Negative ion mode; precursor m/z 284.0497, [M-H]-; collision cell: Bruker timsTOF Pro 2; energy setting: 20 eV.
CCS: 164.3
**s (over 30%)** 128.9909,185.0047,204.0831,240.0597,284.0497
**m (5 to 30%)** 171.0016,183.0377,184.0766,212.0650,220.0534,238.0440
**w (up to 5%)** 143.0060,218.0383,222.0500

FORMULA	C13H13ClFNO3
GROUPS	carboxylic acid; amide; benzene ring; aryl fluoride; aryl chloride
SMILES	O=C(O)CN(CC1CC1)C(=O)c1ccc(Cl)c(F)c1
